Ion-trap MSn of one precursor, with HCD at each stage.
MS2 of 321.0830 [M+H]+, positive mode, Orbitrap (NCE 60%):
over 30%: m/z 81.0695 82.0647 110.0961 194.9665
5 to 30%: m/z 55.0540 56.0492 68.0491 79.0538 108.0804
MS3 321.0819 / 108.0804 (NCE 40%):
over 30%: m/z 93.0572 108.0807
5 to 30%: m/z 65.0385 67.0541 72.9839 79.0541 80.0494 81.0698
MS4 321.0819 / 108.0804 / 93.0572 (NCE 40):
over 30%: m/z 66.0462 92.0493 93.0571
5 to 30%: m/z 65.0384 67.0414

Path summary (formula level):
C16H18ClN2OS+, minus C9H8ClNOS gives C7H10N+, minus CH3 gives C6H7N+
Q: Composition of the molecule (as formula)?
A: C16H17ClN2OS
Q: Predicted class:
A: Benzothiophenes / 1-benzothiophenes
Q: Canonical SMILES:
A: C12CCN(CC1)CC2NC(=O)c1cc2cccc(Cl)c2s1
Q: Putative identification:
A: Encenicline
